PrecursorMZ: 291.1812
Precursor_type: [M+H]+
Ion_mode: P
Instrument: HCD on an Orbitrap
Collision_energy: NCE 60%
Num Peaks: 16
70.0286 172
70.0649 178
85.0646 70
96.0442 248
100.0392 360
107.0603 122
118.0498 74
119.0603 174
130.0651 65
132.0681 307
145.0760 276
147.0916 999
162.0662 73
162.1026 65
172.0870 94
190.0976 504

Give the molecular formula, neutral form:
C15H22N4O2
Which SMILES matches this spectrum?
COC1CCN(C(=O)NC2CCN(c3ccccn3)C2)C1
